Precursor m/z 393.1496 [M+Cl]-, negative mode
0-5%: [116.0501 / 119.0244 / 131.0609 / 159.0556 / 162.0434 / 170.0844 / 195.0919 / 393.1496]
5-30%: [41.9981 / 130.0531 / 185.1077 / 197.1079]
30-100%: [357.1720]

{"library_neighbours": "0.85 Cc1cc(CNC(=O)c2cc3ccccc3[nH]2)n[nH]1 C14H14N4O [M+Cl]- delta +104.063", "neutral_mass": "358.1794", "candidate_formulas": "C10H25F2N8O2P (-1.2 ppm), C20H27N2O2P (-2.3 ppm), C22H22N4O (+2.3 ppm), C14H32ClN2O4P (+3.8 ppm), C12H28F2N6S2 (+4.8 ppm); 30 CHNOPSFCl formulas within 5 ppm", "formula": "C22H22N4O", "fragments": "357.1720 C22H21N4O-, 185.1077 C12H13N2-, 41.9981 CNO-", "smiles": "Cc1cc(C#N)ccc1C(=O)N1CCC(Cc2nc3ccccc3[nH]2)CC1", "instrument": "Orbitrap ID-X", "collision_energy": "NCE 15/20/60 merged"}
